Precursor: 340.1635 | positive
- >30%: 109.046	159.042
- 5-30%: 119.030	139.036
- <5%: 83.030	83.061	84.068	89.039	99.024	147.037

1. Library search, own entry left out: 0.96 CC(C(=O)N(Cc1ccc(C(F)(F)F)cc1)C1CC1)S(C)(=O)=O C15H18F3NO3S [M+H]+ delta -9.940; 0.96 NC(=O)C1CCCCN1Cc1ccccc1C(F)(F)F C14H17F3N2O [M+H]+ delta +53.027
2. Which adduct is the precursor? [M+H]+
3. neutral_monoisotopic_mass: 339.1558
4. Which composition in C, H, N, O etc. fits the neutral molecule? C17H20F3N3O
5. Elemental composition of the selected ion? C17H21F3N3O+
6. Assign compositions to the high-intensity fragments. 159.042 C8H6F3+
7. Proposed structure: CC(C)(C#N)C(=O)N1CCN(Cc2ccc(C(F)(F)F)cc2)CC1
8. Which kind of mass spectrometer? Bruker timsTOF Pro 2
9. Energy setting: 60 eV
10. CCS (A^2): 183.5
